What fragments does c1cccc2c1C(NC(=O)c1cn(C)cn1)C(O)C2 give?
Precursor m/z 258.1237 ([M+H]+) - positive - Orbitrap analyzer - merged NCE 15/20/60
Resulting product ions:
**S [above 30% of base peak]** 126.066 / 127.050
**M [5-30%]** 79.054 / 103.054 / 105.070 / 109.039 / 133.065
**W [below 5%]** 55.018 / 91.054 / 95.049 / 115.054 / 258.124
